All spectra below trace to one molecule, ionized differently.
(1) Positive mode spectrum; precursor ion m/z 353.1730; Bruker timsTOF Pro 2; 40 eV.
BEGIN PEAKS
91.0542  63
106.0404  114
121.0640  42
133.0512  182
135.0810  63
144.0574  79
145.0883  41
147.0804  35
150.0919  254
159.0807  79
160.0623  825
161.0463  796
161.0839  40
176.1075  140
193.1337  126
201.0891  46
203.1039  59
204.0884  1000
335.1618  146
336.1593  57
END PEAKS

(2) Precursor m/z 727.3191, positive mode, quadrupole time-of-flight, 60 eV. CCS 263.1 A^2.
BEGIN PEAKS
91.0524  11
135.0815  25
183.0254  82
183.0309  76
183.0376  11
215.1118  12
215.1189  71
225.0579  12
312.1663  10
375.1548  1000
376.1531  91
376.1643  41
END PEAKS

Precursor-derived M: 352.1657 from 353.1730 as [M+H]+; 352.1649 from 727.3191 as [2M+Na]+.
1. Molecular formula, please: C18H20N6O2
2. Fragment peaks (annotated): from the [2M+Na]+ precursor, 375.1548 C18H20N6NaO2+, 215.1189 C13H15N2O+, 183.0309 C9H3N4O+
3. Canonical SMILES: COc1ccccc1C1CN(C(=O)Cc2nc3ncccn3n2)CCN1
